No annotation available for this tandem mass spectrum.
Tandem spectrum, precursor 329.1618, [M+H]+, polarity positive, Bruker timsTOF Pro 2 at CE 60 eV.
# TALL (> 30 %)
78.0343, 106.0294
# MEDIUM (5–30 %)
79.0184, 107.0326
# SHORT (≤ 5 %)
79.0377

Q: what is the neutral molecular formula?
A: C17H20N4O3
Q: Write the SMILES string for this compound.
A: N#Cc1ccc(CN2CCCC(O)(Cc3nc(C4CC4)no3)C2)o1
